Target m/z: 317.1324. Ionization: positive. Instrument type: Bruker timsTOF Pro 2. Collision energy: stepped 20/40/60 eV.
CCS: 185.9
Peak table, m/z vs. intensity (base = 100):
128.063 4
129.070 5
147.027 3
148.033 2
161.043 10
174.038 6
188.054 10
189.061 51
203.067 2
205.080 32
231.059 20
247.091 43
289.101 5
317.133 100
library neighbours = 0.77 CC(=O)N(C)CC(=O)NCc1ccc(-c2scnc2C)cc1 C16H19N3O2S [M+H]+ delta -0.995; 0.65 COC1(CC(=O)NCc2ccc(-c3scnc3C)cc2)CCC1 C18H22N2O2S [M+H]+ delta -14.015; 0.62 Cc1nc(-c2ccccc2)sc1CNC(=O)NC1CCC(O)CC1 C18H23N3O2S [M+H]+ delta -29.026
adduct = [M+H]+
neutral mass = 316.1245
formula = C17H20N2O2S
precursor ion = C17H21N2O2S+
fragments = 289.101 C15H17N2O2S+; 247.091 C13H15N2OS+; 231.059 C12H11N2OS+; 205.080 C11H13N2S+; 189.061 C11H11NS+; 188.054 C11H10NS+; 174.038 C10H8NS+
neutral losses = C2H4 (ethylene) to 289.101
groups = amide, alcohol, benzene ring, thiazole
smiles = Cc1ncsc1-c1ccc(CNC(=O)CC2(O)CCC2)cc1
